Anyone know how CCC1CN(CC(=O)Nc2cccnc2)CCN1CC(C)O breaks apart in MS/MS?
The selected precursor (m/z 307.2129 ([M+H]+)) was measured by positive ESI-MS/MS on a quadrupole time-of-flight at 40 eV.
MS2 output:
MZ	I
82.0660	23.0
84.0816	76.7
86.0964	29.5
95.0614	28.7
100.0764	28.3
102.0921	61.1
107.0610	26.6
110.0970	23.4
111.0922	54.7
112.1126	26.0
121.0401	20.9
125.1080	57.9
126.1166	26.0
156.1263	100.0
185.1657	93.6
206.1292	21.2
Ion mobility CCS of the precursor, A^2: 178.3
